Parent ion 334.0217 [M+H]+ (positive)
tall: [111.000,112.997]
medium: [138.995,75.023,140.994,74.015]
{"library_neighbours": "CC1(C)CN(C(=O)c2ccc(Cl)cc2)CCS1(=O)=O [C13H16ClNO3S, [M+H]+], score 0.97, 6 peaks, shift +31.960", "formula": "C15H9ClFN3OS", "fragments": "138.995 C7H4ClO+, 111.000 C6H4Cl+, 75.023 C6H3+", "groups": "amide, benzene ring, aryl fluoride, aryl chloride", "smiles": "O=C(Nc1nc(-c2ccc(F)cc2)ns1)c1cccc(Cl)c1", "instrument": "Bruker timsTOF Pro 2", "collision_energy": "60 eV", "ccs": "174.8"}
